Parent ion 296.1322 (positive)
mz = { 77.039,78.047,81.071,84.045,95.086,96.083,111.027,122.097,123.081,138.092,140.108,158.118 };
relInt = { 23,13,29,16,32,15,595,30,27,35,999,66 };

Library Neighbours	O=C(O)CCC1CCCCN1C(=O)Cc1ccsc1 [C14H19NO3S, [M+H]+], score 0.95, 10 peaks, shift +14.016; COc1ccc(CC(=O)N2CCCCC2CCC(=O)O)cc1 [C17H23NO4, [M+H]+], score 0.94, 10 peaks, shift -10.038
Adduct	[M+H]+
Candidate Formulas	C12H22FNO4S (-1.5 ppm), C15H21NO3S (+2.4 ppm), C13H23F2NS2 (+3.1 ppm), C15H18FNO4 (+10.0 ppm); 21 CHNOPSFCl formulas within 10 ppm
Formula	C15H21NO3S
Smiles	Cc1ccc(CC(=O)N2CCCCC2CCC(=O)O)s1
Instrument	Bruker timsTOF Pro 2
Collision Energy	40 eV
Ccs	166.6
